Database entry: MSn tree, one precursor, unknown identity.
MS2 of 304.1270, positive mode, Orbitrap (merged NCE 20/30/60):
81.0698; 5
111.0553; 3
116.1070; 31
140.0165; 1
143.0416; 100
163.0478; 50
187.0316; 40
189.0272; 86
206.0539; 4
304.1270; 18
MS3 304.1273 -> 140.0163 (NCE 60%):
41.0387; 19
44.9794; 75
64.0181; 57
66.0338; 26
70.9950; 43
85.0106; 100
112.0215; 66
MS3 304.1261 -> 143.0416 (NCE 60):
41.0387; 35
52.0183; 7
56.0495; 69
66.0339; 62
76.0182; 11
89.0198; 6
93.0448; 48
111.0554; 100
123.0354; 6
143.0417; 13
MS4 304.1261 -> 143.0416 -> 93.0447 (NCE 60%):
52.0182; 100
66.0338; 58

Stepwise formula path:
C13H17F3N3O2+ -(C7H12FNO2)-> C6H5F2N2+ -(CF2)-> C5H5N2+
What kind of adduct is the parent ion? [M+H]+. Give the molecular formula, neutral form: C13H16F3N3O2. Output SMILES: O=C(Nc1ccc(C(F)(F)F)nc1)NC1(CO)CCCC1.
